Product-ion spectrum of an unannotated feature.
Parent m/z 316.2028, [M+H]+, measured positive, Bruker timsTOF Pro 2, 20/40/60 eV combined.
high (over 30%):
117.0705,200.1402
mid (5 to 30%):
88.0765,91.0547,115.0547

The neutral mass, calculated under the [M+H]+ assumption, is 316.2028 - 1.0073 = 315.1955 Da.
The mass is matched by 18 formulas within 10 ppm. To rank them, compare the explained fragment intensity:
C18H25N3O2 +2.7 ppm, 100%
C15H26FN3O3 -0.9 ppm, 87%
C11H22FN9O +7.6 ppm, 87%
C11H25N9S +0.5 ppm, 82%
C8H23F2N9O2 +4.0 ppm, 81%
Since C18H25N3O2 explains more fragment intensity than any rival, it was chosen (+2.7 ppm, RDBE 8).
Peak-by-peak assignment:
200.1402 C9H18N3O2+, loss of C9H8
117.0705 C9H9+, loss of C9H17N3O2
115.0547 C9H7+, loss of C9H19N3O2
91.0547 C7H7+, loss of C11H19N3O2; benzyl/tropylium
88.0765 C4H10NO+, loss of C14H16N2O
For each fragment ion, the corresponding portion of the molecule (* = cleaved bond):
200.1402 *N(CCCO)Cc1noc(CCC)n1
117.0705 *C1CCc2ccccc21
115.0547 *C1CCc2ccccc21
91.0547 *Cc1ccccc1*
Assigned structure CCCc1nc(CN(CCCO)C2CCc3ccccc32)no1; molecular formula C18H25N3O2.
Without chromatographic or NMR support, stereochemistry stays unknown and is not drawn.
